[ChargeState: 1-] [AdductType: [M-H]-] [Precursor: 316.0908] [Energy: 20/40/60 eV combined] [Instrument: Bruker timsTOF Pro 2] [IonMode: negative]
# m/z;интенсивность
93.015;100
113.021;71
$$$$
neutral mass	317.0976
candidate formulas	C8H15ClF3N7O (+0.6 ppm), C16H13F2N3O2 (+1.6 ppm), C10H16ClN7O3 (-7.1 ppm), C11H19F3NO4P (-7.3 ppm); 55 CHNOPSFCl formulas within 10 ppm
formula	C16H13F2N3O2
smiles	C(N)(=O)N1CCc2cc(NC(=O)c3c(F)cccc3F)ccc21
